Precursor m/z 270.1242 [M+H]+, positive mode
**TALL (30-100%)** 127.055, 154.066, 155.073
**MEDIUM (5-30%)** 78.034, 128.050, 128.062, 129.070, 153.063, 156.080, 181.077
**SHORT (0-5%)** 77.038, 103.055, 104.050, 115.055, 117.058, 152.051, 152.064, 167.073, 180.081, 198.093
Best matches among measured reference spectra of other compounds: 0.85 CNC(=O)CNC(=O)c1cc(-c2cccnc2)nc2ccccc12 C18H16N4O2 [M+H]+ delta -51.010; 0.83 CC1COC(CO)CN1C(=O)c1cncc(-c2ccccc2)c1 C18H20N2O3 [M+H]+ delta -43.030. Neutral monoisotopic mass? 269.1164. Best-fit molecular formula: C15H15N3O2. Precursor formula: C15H16N3O2+. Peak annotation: 181.077 C12H9N2+, 155.073 C11H9N+, 154.066 C11H8N+, 78.034 C5H4N+, 77.038 C6H5+. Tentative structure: CC(NC(=O)c1cncc(-c2ccccc2)c1)C(N)=O. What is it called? (2S)-2-[(5-phenylpyridin-3-yl)formamido]propanamide. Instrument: Bruker timsTOF Pro 2. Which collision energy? 60 eV. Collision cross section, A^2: 169.8.
